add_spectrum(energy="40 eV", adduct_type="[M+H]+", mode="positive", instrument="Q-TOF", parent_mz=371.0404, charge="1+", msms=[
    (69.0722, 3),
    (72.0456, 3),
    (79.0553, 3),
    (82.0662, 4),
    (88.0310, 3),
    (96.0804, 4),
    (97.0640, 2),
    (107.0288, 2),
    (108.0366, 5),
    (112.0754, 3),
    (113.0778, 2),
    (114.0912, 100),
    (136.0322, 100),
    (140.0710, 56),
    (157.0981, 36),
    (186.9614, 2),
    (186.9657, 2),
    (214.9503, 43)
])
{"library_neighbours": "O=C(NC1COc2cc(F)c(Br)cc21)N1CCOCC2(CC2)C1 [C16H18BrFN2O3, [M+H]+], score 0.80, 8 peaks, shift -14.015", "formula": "C15H16BrFN2O3", "fragments": "140.0710 C7H10NO2+, 136.0322 C8H5FO+, 114.0912 C6H12NO+", "smiles": "O=C(NC1COc2cc(F)c(Br)cc21)N1C2CCC1COC2", "name": "N-(5-bromo-6-fluoro-2,3-dihydro-1-benzofuran-3-yl)-3-oxa-8-azabicyclo[3.2.1]octane-8-carboxamide"}
